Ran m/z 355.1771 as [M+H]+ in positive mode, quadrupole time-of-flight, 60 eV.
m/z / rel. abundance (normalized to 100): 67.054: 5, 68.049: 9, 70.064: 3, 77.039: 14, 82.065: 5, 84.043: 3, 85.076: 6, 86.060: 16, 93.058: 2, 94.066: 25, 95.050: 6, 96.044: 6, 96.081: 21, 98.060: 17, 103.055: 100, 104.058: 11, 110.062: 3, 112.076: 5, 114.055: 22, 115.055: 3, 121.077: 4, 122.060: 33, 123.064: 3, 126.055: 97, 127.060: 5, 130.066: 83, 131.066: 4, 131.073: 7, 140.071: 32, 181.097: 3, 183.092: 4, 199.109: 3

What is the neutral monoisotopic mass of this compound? 354.1692
Give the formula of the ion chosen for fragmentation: C19H23N4O3+
What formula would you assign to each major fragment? 140.071 C7H10NO2+; 130.066 C9H8N+; 126.055 C6H8NO2+; 122.060 C7H8NO+; 103.055 C8H7+
Identify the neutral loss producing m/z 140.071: C12H13N3O
Molecular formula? C19H22N4O3
Suggested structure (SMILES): CNC(=O)C1CC(=O)N(C2CN(C(=O)Cc3ccccc3CC#N)C2)C1
